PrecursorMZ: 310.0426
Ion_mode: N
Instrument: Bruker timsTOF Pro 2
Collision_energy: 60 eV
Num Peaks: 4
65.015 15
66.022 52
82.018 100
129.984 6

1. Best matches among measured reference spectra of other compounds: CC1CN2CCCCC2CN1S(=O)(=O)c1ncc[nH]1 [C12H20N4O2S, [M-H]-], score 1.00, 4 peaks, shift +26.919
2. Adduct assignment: [M-H]-
3. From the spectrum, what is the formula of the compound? C13H14ClN3O2S
4. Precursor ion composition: C13H13ClN3O2S-
5. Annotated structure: O=S(=O)(c1c[nH]cn1)N1CCCCc2cc(Cl)ccc21
